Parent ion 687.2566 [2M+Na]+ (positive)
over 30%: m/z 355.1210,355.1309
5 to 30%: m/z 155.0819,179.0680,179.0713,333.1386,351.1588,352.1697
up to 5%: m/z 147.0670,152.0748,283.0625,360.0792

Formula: C15H19F3N2O3
Precursor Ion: C30H38F6N4NaO6+
Fragments: 155.0819 C7H11N2O2+
Groups: amide; imide; trifluoromethyl
Smiles: O=C1CC(N(C(=O)C2CCCC(C(F)(F)F)C2)C2CC2)C(=O)N1
Instrument: Bruker timsTOF Pro 2
Collision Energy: 40 eV
Ccs: 243.3
